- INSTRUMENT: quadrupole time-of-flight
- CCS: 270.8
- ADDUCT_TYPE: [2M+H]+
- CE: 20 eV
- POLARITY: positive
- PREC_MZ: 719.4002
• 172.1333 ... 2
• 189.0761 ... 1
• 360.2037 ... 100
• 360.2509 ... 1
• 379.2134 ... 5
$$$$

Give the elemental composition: C18H25N5O3
Formula, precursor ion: C36H51N10O6+
What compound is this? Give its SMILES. Cc1nn(C)c2ncc(NC(=O)N3CC(C)OC4(CCOCC4)C3)cc12
